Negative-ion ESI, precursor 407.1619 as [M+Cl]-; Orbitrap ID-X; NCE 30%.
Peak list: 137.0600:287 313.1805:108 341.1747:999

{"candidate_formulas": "C17H28F4O4 (+0.3 ppm), C15H33FN2O3S2 (+2.2 ppm), C10H29ClN10OS (-2.7 ppm), C22H28O5 (-3.2 ppm), C14H29FN2O8 (+4.6 ppm); 30 CHNOPSFCl formulas within 5 ppm", "formula": "C22H28O5", "precursor_ion": "C22H28ClO5-", "fragments": "341.1747 C21H25O4-, 313.1805 C20H25O3-, 137.0600 C8H9O2-", "rdbe": "9", "smiles": "CC1CC2C3CCC4=CC(=O)C=CC4(C)C3C(=O)CC2(C)C1(O)C(=O)CO", "name": "meprednisone"}
